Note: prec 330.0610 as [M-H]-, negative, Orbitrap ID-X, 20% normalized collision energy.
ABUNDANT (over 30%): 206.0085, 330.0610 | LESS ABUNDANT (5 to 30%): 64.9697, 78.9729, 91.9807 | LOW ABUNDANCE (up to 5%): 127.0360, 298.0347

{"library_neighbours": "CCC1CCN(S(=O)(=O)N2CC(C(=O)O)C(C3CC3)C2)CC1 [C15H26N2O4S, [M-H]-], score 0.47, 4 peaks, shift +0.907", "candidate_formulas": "C10H14N5O6P (+0.3 ppm), C8H16F2N5O3PS (+1.0 ppm), C14H15F2NO4S (-2.1 ppm), C12H15ClFN5OS (+3.9 ppm); 38 CHNOPSFCl formulas within 5 ppm", "formula": "C14H15F2NO4S", "fragments": "298.0347 C13H10F2NO3S-; 91.9807 CH2NO2S-; 78.9729 HNO2S-; 64.9697 HO2S-", "groups": "methoxy; sulfonamide; benzene ring; furan; aryl fluoride", "smiles": "c1(C(CNS(=O)(=O)Cc2cc(F)cc(F)c2)OC)ccco1"}
